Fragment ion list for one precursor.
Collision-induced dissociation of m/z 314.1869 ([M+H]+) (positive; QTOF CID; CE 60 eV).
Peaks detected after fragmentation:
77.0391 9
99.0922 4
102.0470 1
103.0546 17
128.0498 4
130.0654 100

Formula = C18H23N3O2
Smiles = O=C(O)C1(CN2CCN(Cc3cc4ccccc4[nH]3)CC2)CC1
Name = 1-({4-[(1H-indol-2-yl)methyl]piperazin-1-yl}methyl)cyclopropane-1-carboxylic acid
